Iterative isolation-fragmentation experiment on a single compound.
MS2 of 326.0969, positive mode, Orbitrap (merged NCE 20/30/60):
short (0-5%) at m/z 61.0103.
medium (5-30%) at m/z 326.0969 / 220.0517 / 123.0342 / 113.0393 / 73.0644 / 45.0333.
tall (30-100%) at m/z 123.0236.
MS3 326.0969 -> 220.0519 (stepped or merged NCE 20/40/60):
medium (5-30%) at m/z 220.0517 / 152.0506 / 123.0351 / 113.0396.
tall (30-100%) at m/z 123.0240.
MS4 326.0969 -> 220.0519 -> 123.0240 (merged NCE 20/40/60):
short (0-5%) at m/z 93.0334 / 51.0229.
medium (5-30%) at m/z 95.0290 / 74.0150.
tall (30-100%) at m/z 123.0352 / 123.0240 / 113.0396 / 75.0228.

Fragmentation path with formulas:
C14H17FN3O3S+ -(C4H10OS)-> C10H7FN3O2+ -(C3H3N3O)-> C7H4FO+
Precursor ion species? [M+H]+. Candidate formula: C14H16FN3O3S. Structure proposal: CCOCCSc1nnc(CNC(=O)c2ccc(F)cc2)o1.
